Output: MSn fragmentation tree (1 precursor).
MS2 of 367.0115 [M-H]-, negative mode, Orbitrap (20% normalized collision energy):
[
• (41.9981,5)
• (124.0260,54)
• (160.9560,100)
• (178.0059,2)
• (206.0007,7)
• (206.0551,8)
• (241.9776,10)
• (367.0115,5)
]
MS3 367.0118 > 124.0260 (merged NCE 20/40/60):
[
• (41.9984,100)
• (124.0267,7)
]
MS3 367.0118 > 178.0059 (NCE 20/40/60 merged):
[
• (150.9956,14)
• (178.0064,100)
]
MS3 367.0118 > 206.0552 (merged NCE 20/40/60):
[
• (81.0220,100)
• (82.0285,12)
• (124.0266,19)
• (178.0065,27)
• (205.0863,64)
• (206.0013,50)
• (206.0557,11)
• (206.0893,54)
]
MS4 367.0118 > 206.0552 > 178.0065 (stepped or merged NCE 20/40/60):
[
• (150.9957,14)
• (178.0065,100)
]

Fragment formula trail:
C13H9Cl2N6O3- -(C10H7Cl2NO2)-> C3H2N5O-
C13H9Cl2N6O3- -(C4H4ClN5O2)-> C9H5ClNO-
C13H9Cl2N6O3- -(C6H3Cl2O)-> C7H6N6O2-
Formula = C13H10Cl2N6O3
Smiles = O=C(NCc1nn[nH]n1)c1cc(COc2c(Cl)cccc2Cl)on1
